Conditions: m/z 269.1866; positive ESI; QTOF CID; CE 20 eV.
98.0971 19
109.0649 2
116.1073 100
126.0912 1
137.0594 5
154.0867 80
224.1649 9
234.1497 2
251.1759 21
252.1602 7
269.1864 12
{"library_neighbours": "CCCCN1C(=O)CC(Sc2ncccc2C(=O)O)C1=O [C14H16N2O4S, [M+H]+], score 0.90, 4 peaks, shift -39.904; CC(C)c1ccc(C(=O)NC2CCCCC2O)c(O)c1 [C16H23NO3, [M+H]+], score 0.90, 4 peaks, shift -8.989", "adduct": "[M+H]+", "neutral_mass": "268.1787", "candidate_formulas": "C14H24N2O3 (+2.4 ppm), C12H26F2N2S (+3.2 ppm), C14H27ClF2 (+8.9 ppm); 10 CHNOPSFCl formulas within 10 ppm", "formula": "C14H24N2O3", "neutral_losses": "H2O (water) to 251.1759; CH3NO (formamide (or NH3 + CO)) to 224.1649", "smiles": "CC1CCN(C(=O)CCC2(C)CCC(=O)N2)CC1O"}
